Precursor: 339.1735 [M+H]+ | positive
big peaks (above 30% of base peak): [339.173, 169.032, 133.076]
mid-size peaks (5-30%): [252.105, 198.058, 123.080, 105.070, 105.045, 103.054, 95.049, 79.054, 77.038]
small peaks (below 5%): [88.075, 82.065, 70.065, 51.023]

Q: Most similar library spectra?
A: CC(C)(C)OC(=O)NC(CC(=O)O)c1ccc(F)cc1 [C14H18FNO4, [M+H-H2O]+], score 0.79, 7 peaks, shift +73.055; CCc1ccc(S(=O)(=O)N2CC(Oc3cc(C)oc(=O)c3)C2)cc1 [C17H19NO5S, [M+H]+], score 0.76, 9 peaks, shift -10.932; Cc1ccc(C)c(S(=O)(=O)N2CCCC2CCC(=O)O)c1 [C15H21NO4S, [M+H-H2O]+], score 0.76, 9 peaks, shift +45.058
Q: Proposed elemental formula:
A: C17H26N2O3S
Q: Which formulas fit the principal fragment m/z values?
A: 198.058 C9H12NO2S+; 169.032 C8H9O2S+; 123.080 C8H11O+; 105.070 C8H9+; 103.054 C8H7+; 95.049 C6H7O+; 79.054 C6H7+; 77.038 C6H5+
Q: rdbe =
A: 6
Q: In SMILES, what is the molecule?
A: CCc1ccc(S(=O)(=O)N2CCC(N3CCC(O)C3)CC2)cc1
Q: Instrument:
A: Orbitrap ID-X, MSn scans merged into one pseudo-MS2
Q: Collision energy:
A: merged NCE 20/40/45/60
